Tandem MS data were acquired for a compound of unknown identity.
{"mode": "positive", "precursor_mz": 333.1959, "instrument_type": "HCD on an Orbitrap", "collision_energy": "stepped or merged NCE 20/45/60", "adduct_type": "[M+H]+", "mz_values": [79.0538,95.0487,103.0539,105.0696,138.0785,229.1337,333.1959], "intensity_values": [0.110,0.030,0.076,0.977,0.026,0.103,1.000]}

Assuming [M+H]+, what neutral mass results? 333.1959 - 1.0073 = 332.1886 Da.
The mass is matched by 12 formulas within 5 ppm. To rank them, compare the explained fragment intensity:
C12H22F2N8O +0.5 ppm, 100%
C22H24N2O -0.7 ppm, 100%
C19H25FN2O2 -4.2 ppm, 100%
Tie-break: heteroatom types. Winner C22H24N2O (-0.7 ppm, RDBE 12); runner-up C12H22F2N8O needs more element kinds.
Consistent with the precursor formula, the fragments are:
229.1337 C14H17N2O+, loss of C8H8
105.0696 C8H9+, loss of C14H16N2O
103.0539 C8H7+, loss of C14H18N2O
79.0538 C6H7+, loss of C16H18N2O
We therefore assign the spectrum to c1ccccc1CCn1c(C)cc(NCCc2ccccc2)cc1=O, a compound of formula C22H24N2O.
